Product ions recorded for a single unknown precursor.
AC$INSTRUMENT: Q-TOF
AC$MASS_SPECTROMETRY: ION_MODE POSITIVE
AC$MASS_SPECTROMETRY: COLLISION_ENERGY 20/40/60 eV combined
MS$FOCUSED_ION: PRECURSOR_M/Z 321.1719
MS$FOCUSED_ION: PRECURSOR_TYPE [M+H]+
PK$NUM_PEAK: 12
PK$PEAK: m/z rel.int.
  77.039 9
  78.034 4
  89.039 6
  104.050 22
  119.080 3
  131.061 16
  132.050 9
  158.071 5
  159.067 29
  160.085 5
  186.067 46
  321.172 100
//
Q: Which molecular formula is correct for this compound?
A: C19H20N4O
Q: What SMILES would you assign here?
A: CCc1cccc(C)c1NC(=O)c1ccc(-n2cncn2)c(C)c1
